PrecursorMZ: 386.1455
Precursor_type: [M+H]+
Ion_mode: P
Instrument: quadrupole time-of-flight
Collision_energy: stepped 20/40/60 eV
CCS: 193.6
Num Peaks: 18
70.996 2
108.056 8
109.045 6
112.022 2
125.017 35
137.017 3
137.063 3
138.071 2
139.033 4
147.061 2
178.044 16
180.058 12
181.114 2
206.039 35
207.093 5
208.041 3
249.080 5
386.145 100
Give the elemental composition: C19H20FN5OS. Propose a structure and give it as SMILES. Cc1nc(-c2cnn(C)c2)sc1C(=O)N1CCNCC1c1cccc(F)c1. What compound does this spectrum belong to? 2-(3-fluorophenyl)-1-[4-methyl-2-(1-methyl-1H-pyrazol-4-yl)-1,3-thiazole-5-carbonyl]piperazine.
